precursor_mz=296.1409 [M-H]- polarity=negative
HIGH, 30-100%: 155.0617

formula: C17H19N3O2
fragments: 155.0617 C10H7N2-
smiles: O=C(NC1CCC(O)CC1)c1cnc(-c2ccccc2)nc1
instrument: Bruker timsTOF Pro 2
collision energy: 40 eV
ccs: 178.6
